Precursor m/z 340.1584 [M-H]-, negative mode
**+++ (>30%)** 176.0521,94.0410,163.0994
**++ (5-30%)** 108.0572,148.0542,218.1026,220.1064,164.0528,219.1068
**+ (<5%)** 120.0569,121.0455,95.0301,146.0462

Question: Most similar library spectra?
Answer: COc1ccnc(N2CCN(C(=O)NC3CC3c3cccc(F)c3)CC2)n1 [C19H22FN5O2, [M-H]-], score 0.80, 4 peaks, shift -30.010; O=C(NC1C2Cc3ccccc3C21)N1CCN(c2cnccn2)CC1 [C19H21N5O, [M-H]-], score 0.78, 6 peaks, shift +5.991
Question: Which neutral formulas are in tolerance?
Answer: C18H20FN5O (+1.4 ppm), C17H24FNO5 (+5.4 ppm), C15H30ClFNO2P (-8.8 ppm); 38 CHNOPSFCl formulas within 10 ppm
Question: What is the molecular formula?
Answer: C18H20FN5O
Question: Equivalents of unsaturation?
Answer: 11
Question: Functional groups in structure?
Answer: urea, benzene ring, piperazine, aryl fluoride
Question: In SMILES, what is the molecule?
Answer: O=C(NC1CC1c1ccc(F)cc1)N1CCN(c2cnccn2)CC1
Question: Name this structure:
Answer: N-[(1R,2S)-2-(4-fluorophenyl)cyclopropyl]-4-(pyrazin-2-yl)piperazine-1-carboxamide
Question: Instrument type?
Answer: Bruker timsTOF Pro 2
Question: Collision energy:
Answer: 40 eV
Question: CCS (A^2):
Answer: 186.6
